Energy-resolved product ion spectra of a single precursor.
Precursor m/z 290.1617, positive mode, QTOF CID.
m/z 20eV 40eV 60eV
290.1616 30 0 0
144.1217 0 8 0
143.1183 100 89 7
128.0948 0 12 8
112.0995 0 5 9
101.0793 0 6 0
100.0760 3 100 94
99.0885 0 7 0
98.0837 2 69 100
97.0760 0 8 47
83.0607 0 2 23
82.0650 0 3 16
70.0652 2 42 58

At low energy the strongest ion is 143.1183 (C7H15N2O+), but at high energy 98.0837 (C5H10N2+) outgrows it.
{"adduct": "[M+H]+", "formula": "C14H19N5O2", "smiles": "OCCN1CCN(Cc2nc(-c3cccnc3)no2)CC1"}
